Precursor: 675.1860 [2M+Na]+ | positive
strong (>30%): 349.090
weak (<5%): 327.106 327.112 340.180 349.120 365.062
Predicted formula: C14H13F3N4O2
Instrument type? Bruker timsTOF Pro 2
CE: 20 eV
Collision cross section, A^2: 290.4
